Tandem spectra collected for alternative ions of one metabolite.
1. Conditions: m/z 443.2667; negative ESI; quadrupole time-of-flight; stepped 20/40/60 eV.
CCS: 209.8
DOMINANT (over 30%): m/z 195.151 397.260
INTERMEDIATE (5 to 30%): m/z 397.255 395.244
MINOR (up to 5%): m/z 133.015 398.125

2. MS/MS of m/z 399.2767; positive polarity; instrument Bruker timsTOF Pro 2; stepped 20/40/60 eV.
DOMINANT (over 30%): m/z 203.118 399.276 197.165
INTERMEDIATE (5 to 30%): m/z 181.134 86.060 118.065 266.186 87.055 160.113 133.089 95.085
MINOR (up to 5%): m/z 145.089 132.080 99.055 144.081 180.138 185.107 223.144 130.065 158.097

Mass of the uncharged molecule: 398.2685 from 443.2667 as [M+HCOO]-, 398.2694 from 399.2767 as [M+H]+.
From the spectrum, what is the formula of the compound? C23H34N4O2. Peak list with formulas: from the [M+HCOO]- precursor, 397.260 C23H33N4O2-, 195.151 C11H19N2O-. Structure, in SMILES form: CC(=O)N1CCN(C(=O)NCCN2c3ccccc3CC2C)CC12CCCCC2.
